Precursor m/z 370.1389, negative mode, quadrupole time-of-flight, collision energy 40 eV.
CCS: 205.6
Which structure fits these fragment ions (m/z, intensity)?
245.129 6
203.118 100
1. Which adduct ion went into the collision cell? [M-H]-
2. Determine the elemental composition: C17H20F3N3O3
3. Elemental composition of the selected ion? C17H19F3N3O3-
4. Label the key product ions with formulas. 245.129 C14H17N2O2-; 203.118 C12H15N2O-
5. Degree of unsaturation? 8
6. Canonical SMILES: O=C(CC(=O)N1CCC(NC(=O)c2ccccc2)CC1)NCC(F)(F)F
